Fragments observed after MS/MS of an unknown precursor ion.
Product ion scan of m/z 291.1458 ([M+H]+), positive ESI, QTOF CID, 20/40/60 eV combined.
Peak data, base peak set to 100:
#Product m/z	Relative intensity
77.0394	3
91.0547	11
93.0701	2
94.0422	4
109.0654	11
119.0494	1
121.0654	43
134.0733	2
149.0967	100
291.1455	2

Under [M+H]+, neutral M equals 291.1458 - 1.0073 = 290.1385 Da.
How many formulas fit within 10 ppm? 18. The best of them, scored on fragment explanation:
C14H18N4O3 +2.2 ppm, 100%
C12H20F2N4S +2.9 ppm, 100%
C8H19N8O2P +5.7 ppm, 100%
Rather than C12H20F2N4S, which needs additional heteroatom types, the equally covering C14H18N4O3 is selected (+2.2 ppm, RDBE 8).
Explaining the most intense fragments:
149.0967 C10H13O+, loss of C4H6N4O2
109.0654 C7H9O+, loss of C7H10N4O2
91.0547 C7H7+, loss of C7H12N4O3
77.0394 C6H5+, loss of C8H14N4O3; phenyl
Fragment-to-structure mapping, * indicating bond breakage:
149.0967 *C(C)(C)c1ccc(OC)cc1
109.0654 *c1ccc(OC)cc1
77.0394 *c1ccc(*)cc1
The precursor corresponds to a C14H18N4O3 species with structure c1(=O)[nH]nc(CNC(=O)C(C)(C)c2ccc(OC)cc2)[nH]1.
